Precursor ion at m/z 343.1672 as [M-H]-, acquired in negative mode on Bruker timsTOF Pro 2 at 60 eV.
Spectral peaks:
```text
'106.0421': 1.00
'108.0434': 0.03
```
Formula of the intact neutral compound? C19H24N2O4
Q: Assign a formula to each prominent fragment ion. 106.0421 C7H6O-
2D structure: COc1ccccc1CC(C)(C)NC(=O)C(C)NC(=O)c1ccoc1
Common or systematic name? 2-[(furan-3-yl)formamido]-N-[1-(2-methoxyphenyl)-2-methylpropan-2-yl]propanamide
